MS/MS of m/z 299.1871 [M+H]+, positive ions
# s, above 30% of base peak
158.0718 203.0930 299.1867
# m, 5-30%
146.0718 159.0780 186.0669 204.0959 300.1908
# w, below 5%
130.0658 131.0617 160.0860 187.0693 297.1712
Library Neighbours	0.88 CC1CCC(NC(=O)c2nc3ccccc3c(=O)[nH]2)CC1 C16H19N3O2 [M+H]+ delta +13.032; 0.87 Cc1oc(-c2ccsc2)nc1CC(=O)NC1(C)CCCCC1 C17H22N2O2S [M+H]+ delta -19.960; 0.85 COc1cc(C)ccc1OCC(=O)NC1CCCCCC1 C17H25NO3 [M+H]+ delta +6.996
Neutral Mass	298.1794
Candidate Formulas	C17H22N4O (+1.6 ppm), C10H19FN10 (+6.7 ppm), C11H27ClN4O3 (+8.9 ppm); 18 CHNOPSFCl formulas within 10 ppm
Formula	C17H22N4O
Smiles	CC1CCC(NC(=O)Cn2nccc2-c2cccnc2)CC1
Name	N-(4-methylcyclohexyl)-2-[5-(pyridin-3-yl)-1H-pyrazol-1-yl]acetamide
Instrument	Bruker timsTOF Pro 2
Collision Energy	40 eV
Ccs	186.7
